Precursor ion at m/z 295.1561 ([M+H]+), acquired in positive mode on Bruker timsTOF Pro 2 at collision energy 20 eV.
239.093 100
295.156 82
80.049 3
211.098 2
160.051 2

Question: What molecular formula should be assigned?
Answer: C17H18N4O
Question: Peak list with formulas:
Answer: 239.093 C13H11N4O+; 80.049 C5H6N+
Question: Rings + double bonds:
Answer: 11
Question: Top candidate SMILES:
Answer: CC(C)(C)n1c(NC(=O)c2ccncc2)nc2ccccc21
